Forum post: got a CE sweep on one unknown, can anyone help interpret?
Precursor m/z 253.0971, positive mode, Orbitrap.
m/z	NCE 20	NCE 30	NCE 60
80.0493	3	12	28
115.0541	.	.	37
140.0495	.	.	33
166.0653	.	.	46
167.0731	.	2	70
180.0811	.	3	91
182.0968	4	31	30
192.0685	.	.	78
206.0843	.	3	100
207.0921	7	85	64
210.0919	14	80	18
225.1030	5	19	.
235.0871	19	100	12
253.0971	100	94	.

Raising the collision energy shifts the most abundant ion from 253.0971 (C15H13N2O2+) to 206.0843 (C14H10N2+).
Note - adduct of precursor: [M+H]+. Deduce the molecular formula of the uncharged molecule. C15H12N2O2. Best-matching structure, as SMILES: Cn1cccc1C=C1C(=O)NC(=O)c2ccccc21.
